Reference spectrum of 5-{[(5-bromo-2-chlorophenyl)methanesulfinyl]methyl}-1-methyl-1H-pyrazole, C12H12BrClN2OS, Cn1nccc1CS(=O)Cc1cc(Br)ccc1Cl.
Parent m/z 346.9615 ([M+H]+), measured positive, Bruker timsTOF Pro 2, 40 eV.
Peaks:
93.0584 0.07
95.0604 1.00 = C5H7N2+
131.0491 0.06
Collision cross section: 190.6
